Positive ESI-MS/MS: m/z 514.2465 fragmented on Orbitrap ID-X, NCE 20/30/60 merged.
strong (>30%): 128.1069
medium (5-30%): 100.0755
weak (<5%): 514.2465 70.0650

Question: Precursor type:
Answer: [M+H]+
Question: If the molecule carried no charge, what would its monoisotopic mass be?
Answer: 513.2376
Question: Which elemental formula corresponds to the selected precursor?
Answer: C29H32N5O4+
Question: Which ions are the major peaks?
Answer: 128.1069 C7H14NO+, 100.0755 C5H10NO+
Question: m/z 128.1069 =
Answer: C7H14NO+
Question: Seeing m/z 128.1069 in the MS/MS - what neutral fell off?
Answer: C22H18N4O3
Question: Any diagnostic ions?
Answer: 100.0755 = methylene-morpholinium
Question: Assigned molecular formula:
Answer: C29H31N5O4
Question: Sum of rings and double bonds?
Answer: 17
Question: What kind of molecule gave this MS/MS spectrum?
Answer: Anilides
Question: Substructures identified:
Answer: amide, methoxy, tertiary amine, aniline nitrogen, benzene ring, morpholine, pyrimidine
Question: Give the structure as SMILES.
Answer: COc1cc2c(Nc3ccc(NC(=O)c4ccccc4)cc3)ncnc2cc1OCCCN1CCOCC1
